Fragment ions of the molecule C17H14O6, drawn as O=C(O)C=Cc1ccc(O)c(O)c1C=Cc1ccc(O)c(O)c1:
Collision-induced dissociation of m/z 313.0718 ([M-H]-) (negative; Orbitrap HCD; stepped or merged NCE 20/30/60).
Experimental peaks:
mid [5 to 30%]: 121.0288	145.0287 [C9H5O2-]	147.0443 [C9H7O2-]	159.0443 [C10H7O2-]	254.0575	269.0810 [C16H13O4-]. high [over 30%]: 109.0289 [C6H5O2-]	313.0711 [C17H13O6-].
